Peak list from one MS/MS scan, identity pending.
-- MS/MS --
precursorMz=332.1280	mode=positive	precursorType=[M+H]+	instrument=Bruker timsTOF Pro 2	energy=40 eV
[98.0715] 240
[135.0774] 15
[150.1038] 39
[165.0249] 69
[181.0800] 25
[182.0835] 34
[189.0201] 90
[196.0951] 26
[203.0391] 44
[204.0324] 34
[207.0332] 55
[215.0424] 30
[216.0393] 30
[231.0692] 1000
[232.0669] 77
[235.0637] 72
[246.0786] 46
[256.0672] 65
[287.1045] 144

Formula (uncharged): C16H18ClN5O. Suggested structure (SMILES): Cn1cnnc1CC1(O)CCCN(c2ccc(C#N)c(Cl)c2)C1.
